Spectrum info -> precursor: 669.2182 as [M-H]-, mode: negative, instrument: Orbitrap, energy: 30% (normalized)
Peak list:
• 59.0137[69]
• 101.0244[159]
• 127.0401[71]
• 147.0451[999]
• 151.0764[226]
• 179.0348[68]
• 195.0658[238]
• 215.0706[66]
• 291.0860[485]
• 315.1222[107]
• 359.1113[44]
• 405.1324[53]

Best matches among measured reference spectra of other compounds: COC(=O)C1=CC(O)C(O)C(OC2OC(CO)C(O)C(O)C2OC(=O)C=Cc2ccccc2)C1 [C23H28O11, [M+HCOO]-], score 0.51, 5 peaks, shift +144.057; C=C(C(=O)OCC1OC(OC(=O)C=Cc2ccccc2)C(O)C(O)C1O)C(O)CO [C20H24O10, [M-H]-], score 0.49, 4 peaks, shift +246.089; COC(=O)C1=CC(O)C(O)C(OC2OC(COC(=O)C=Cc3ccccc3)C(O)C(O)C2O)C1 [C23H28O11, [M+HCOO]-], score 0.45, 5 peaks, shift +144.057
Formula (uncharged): C34H38O14
Fragment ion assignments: 291.0860 C15H15O6-, 195.0658 C10H11O4-, 147.0451 C9H7O2-
Into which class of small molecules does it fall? Prenol lipids / Terpene glycosides
SMILES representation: COC(=O)C1=COC(OC2OC(CO)C(O)C(O)C2O)C(=CCOC(=O)C=Cc2ccccc2)C1CC(=O)OCCc1ccc(O)cc1
